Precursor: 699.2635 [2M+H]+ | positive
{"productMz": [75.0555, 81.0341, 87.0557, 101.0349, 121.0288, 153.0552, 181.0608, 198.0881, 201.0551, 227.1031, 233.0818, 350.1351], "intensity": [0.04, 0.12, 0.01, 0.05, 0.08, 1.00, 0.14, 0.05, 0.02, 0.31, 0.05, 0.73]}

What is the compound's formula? C16H19N3O6. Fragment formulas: 350.1351 C16H20N3O6+; 227.1031 C10H15N2O4+; 153.0552 C8H9O3+. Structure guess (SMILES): COC(=O)c1cc(CNC(=O)CNC(=O)NCc2ccco2)oc1C. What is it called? methyl 5-{[2-({[(furan-2-yl)methyl]carbamoyl}amino)acetamido]methyl}-2-methylfuran-3-carboxylate. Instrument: Bruker timsTOF Pro 2. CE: stepped 20/40/60 eV. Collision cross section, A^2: 247.2.
